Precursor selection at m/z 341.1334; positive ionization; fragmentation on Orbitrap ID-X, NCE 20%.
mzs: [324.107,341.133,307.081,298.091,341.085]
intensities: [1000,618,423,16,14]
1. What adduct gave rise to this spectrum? [M+H]+
2. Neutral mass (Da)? 340.1259
3. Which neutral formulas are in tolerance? C14H15F3N6O (+0.5 ppm), C9H21FN8OS2 (-0.7 ppm), C11H16F4N6O2 (-2.8 ppm), C11H22ClFN6OS (+3.8 ppm); 33 CHNOPSFCl formulas within 5 ppm
4. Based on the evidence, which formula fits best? C14H15F3N6O
5. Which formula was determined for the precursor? C14H16F3N6O+
6. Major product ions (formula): 324.107 C14H13F3N5O+; 307.081 C14H10F3N4O+
7. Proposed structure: NCCNc1ncc(C(N)=O)c(Nc2cccc(C(F)(F)F)c2)n1
8. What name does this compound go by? Syk Inhibitor II
